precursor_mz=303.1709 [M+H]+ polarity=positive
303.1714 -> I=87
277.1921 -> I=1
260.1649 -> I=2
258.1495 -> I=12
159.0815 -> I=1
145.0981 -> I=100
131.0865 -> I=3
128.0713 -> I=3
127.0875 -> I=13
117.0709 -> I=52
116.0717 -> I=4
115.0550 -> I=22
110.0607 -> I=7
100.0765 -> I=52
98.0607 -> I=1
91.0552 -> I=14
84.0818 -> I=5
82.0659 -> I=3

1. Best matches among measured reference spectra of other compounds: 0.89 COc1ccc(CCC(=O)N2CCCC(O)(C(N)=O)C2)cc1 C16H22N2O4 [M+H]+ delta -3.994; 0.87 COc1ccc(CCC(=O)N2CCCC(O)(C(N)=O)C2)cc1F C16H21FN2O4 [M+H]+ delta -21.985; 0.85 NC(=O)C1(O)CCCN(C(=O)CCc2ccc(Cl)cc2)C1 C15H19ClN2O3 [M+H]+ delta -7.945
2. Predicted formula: C17H22N2O3
3. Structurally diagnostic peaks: 91.0552 = benzyl/tropylium; 84.0818 = tetrahydropyridinium (piperidine type)
4. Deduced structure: c1cccc(C=CCCC(=O)N2CCCC(O)(C(N)=O)C2)c1
5. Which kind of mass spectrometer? Bruker timsTOF Pro 2
6. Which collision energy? stepped 20/40/60 eV
7. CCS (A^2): 168.3
